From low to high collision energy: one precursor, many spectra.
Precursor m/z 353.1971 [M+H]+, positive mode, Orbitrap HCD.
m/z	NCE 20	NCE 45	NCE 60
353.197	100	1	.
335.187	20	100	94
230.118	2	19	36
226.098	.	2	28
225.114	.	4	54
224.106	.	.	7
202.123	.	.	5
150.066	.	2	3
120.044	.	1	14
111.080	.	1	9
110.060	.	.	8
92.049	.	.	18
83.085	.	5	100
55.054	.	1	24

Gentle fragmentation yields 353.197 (C20H25N4O2+) as the main ion, while stronger fragmentation makes 83.085 (C6H11+) the main ion.
{"formula": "C20H24N4O2", "smiles": "O=C(Nc1cc2n(n1)CCC2)c1cccc(NC(=O)C2CCCCC2)c1"}
